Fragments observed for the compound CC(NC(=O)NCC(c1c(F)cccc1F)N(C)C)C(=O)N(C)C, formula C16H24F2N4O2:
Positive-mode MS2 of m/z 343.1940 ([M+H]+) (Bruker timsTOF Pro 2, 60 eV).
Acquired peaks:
182.042 17 C9H6F2NO+
164.031 100 C9H4F2N+
139.036 93 C8H5F2+
134.041 36
127.036 31 C7H5F2+
119.030 74
99.023 19
95.086 15
Collision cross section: 178.3
